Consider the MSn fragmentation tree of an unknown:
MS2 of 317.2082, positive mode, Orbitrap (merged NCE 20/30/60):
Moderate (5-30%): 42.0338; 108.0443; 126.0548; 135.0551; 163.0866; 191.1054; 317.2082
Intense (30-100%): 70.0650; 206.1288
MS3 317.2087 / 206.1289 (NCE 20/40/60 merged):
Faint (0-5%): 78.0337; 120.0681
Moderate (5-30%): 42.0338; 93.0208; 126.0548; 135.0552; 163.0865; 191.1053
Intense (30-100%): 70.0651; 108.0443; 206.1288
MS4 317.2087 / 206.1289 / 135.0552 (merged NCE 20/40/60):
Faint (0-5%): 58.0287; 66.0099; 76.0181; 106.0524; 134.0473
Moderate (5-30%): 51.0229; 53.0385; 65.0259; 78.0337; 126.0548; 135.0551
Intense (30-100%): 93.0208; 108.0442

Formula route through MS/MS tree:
C16H25N6O+, minus C5H9N3 gives C11H16N3O+, minus C4H9N gives C7H7N2O+
Selected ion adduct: [M+H]+
Which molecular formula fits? C16H24N6O
Structure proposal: CCn1c(C)nnc1CN1CCN(c2cncc(OC)c2)CC1
